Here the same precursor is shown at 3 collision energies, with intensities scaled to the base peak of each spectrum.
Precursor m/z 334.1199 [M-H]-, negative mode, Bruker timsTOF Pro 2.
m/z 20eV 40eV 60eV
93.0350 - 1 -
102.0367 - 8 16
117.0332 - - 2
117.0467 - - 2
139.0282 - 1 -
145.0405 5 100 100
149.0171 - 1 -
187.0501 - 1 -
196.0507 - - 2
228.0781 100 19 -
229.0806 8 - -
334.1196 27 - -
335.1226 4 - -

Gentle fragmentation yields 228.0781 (C12H10N3O2-) as the main ion, while stronger fragmentation makes 145.0405 (C8H5N2O-) the main ion.
fragments: 228.0781 C12H10N3O2-; 145.0405 C8H5N2O-; 102.0367 C7H4N-
formula: C19H17N3O3
smiles: CC1COc2ccccc2CN1C(=O)c1n[nH]c(=O)c2ccccc12
name: 4-(3-methyl-2,3,4,5-tetrahydro-1,4-benzoxazepine-4-carbonyl)-1,2-dihydrophthalazin-1-one
